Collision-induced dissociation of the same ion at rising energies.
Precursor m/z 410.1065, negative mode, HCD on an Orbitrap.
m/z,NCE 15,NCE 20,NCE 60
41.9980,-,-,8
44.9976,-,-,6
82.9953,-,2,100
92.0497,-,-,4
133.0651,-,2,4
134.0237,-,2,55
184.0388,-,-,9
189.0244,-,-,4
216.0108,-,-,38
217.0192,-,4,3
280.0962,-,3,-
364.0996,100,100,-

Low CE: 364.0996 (C21H18NO3S-) most intense. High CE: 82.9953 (C4H3S-) most intense.
In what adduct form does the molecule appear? [M+HCOO]-. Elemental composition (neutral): C21H19NO3S. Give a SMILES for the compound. Cc1ccc(C(=O)COc2cccc(NC(=O)c3cccs3)c2)cc1C. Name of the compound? N-[3-[2-(3,4-dimethylphenyl)-2-oxoethoxy]phenyl]thiophene-2-carboxamide.
